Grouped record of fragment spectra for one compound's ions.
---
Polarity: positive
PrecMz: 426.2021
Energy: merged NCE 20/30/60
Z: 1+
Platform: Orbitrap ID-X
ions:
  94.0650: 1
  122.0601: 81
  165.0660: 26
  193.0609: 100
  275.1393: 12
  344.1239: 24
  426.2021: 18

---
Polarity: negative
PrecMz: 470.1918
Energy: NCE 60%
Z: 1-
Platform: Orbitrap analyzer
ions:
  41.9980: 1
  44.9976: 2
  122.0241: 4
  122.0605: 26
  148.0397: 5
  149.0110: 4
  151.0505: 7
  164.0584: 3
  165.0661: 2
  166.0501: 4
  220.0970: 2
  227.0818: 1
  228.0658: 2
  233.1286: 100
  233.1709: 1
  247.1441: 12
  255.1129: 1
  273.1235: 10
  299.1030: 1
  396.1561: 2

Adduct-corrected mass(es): 425.1948 from 426.2021 as [M+H]+, 425.1936 from 470.1918 as [M+HCOO]-.
- Elemental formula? C23H27N3O5
- Assign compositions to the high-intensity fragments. from the [M+H]+ precursor, 344.1239 C17H18N3O5+; 275.1393 C15H19N2O3+; 193.0609 C9H9N2O3+; 165.0660 C8H9N2O2+; 122.0601 C7H8NO+
- SMILES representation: O=C(Cn1c2c(c(=O)n(C3CCCCC3)c1=O)CCC2)Nc1ccc2c(c1)OCCO2
